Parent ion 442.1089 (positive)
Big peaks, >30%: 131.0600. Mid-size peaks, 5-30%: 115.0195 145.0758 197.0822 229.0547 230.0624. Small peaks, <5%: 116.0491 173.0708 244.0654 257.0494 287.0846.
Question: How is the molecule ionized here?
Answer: [M+H]+
Question: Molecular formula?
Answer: C21H20ClN5O2S
Question: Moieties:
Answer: amide, benzene ring, aryl chloride
Question: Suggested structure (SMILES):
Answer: c1(-c2nn3c(C)nnc3s2)ccc(CNC(=O)COc2c(C)cc(C)cc2Cl)cc1
Question: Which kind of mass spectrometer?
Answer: Orbitrap ID-X
Question: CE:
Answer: 45% (normalized)
